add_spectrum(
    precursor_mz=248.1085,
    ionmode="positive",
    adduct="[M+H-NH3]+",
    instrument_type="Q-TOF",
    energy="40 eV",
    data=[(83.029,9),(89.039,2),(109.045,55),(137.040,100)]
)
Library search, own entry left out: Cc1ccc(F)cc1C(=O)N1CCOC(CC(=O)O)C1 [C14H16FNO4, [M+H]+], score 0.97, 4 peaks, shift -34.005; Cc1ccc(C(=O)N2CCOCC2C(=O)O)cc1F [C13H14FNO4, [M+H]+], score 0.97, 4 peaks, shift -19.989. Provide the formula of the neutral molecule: C14H17FN2O2. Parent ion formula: C14H15FNO2+. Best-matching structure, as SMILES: Cc1ccc(F)c(C(=O)N2CCCC(C(N)=O)C2)c1.
